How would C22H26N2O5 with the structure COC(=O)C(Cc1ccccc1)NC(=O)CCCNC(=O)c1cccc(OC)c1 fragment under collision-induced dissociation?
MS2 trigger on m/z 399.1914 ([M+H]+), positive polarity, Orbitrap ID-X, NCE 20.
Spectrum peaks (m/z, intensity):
399.1915 40 C22H27N2O5+
339.1701 109 C20H23N2O3+
248.1276 56 C14H18NO3+
247.1436 95 C14H19N2O2+
220.0964 267 C12H14NO3+
180.1015 107 C10H14NO2+
135.0436 999 C8H7O2+
120.0804 56 C8H10N+
87.0436 35 C4H7O2+
